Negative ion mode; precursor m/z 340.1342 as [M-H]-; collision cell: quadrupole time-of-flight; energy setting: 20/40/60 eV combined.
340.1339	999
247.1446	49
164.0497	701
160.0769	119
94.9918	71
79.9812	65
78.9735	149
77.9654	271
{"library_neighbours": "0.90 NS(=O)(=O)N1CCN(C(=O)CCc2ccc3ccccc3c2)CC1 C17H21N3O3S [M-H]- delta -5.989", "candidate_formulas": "C13H17F2N7O2 (+0.9 ppm), C15H23N3O4S (+1.6 ppm), C12H21F2N3O6 (+4.8 ppm), C17H21F2NO4 (-7.0 ppm); 52 CHNOPSFCl formulas within 10 ppm", "formula": "C15H23N3O4S", "precursor_ion": "C15H22N3O4S-", "fragments": "164.0497 C4H10N3O2S-; 78.9735 HNO2S-; 77.9654 NO2S-", "smiles": "COc1ccccc1C(C)CC(=O)N1CCN(S(N)(=O)=O)CC1"}
